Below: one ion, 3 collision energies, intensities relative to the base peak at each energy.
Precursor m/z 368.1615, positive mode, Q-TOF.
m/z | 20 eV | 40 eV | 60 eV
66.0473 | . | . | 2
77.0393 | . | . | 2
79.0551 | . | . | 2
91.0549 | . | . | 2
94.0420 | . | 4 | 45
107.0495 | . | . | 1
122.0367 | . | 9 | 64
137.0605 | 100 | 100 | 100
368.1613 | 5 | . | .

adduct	[M+H]+
formula	C20H21N3O4
smiles	COc1ccc(CN2CCOC(c3noc(-c4ccccc4)n3)C2)cc1O
name	2-methoxy-5-{[2-(5-phenyl-1,2,4-oxadiazol-3-yl)morpholin-4-yl]methyl}phenol
